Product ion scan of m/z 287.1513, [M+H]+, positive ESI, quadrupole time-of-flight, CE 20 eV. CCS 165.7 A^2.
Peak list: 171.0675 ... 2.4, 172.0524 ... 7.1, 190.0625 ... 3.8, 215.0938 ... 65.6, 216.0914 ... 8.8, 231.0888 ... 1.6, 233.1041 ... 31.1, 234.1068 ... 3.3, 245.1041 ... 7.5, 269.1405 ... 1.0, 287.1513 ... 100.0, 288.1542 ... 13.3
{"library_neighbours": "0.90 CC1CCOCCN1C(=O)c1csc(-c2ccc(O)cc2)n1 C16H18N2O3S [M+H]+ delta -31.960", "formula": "C15H18N4O2", "precursor_ion": "C15H19N4O2+", "fragments": "245.1041 C12H13N4O2+; 233.1041 C11H13N4O2+; 215.0938 C11H11N4O+; 190.0625 C9H8N3O2+; 172.0524 C9H6N3O+", "groups": "amide, benzene ring", "name": "5-methyl-4-(1-phenyl-1H-1,2,4-triazole-3-carbonyl)-1,4-oxazepane", "smiles": "CC1CCOCCN1C(=O)c1ncn(-c2ccccc2)n1"}
